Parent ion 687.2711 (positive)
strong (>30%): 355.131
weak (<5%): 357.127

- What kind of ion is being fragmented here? [2M+Na]+
- Which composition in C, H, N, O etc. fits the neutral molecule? C17H21ClN4O
- Which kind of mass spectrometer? Bruker timsTOF Pro 2
- Which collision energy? 40 eV
- Collision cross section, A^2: 280.2
